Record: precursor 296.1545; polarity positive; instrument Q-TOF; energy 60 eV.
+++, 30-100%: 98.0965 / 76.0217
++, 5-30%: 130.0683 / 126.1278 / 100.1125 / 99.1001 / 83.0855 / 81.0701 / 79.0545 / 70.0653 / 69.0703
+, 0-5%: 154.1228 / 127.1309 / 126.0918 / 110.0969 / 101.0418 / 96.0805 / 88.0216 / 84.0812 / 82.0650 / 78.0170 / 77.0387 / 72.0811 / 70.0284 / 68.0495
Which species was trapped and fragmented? [M+H]+. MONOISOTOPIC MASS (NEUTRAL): 295.1467. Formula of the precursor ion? C13H22N5OS+. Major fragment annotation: 126.1278 C8H16N+, 98.0965 C6H12N+, 81.0701 C6H9+, 76.0217 C2H6NS+, 70.0653 C4H8N+. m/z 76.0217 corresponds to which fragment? C2H6NS+. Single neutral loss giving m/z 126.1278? C5H6N4OS. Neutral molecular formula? C13H21N5OS. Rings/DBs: 6. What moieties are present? amide; thioether. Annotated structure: C=CCn1nnnc1SC(C)C(=O)N1CCCCCC1. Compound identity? 1-(azepan-1-yl)-2-{[1-(prop-2-en-1-yl)-1H-1,2,3,4-tetrazol-5-yl]sulfanyl}propan-1-one.
